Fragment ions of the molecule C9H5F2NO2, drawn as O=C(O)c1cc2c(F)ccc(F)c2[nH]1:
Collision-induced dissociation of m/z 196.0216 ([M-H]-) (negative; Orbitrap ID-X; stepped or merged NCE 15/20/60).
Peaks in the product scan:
```text
196.0208|0.18 C9H4F2NO2-
152.0310|1.00 C8H4F2N-
132.0252|0.34 C8H3FN-
112.0190|0.16 C8H2N-
```
